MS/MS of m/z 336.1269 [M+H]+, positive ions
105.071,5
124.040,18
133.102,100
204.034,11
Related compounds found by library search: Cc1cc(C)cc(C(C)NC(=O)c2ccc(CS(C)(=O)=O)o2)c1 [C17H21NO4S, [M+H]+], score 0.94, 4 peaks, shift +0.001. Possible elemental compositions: C17H21NO4S (+1.5 ppm), C11H22N5O3PS (+4.6 ppm), C18H22FNS2 (+5.5 ppm), C15H20F3NO2S (+8.8 ppm); 59 CHNOPSFCl formulas within 10 ppm. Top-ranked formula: C17H21NO4S. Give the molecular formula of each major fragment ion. 204.034 C7H10NO4S+; 133.102 C10H13+; 124.040 C6H6NO2+. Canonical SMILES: CCc1ccc(C(C)NC(=O)c2ccc(CS(C)(=O)=O)o2)cc1. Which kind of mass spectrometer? Bruker timsTOF Pro 2. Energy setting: 20 eV. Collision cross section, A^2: 182.6.
